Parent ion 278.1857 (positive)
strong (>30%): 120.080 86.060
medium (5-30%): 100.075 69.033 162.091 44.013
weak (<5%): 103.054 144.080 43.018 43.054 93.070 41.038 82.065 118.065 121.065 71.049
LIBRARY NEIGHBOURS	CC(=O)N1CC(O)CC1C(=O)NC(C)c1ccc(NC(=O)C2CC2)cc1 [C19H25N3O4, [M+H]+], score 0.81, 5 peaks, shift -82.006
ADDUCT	[M+H]+
FORMULA	C15H23N3O2
FRAGMENTS	162.091 C10H12NO+, 120.080 C8H10N+, 100.075 C5H10NO+, 86.060 C4H8NO+, 69.033 C4H5O+
SMILES	CNCCCC(=O)NC(C)c1cccc(NC(C)=O)c1
INSTRUMENT	Orbitrap ID-X
COLLISION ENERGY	NCE 60
